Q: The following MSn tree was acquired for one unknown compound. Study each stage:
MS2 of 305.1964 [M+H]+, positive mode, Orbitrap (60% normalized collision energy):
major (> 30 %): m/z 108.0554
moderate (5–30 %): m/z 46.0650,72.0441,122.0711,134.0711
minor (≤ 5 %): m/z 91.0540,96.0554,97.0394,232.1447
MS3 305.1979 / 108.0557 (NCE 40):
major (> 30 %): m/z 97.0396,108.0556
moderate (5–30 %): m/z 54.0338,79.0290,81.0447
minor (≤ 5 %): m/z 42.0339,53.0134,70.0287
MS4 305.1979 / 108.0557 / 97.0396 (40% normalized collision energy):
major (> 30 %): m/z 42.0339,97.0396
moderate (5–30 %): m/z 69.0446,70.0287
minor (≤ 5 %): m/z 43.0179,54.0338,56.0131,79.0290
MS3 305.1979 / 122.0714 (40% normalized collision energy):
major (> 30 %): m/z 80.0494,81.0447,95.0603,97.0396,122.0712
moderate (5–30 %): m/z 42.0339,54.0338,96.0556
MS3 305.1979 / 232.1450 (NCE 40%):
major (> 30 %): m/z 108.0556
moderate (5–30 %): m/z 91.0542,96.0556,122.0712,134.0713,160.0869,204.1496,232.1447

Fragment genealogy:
C16H25N4O2+, minus C11H19NO2 gives C5H6N3+
C16H25N4O2+, minus C10H17NO2 gives C6H8N3+
C16H25N4O2+, minus C3H7NO gives C13H18N3O+
{"formula": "C16H24N4O2", "smiles": "CN(C)C(=O)C1CCC(C2CCN(c3ncccn3)CC2)O1"}
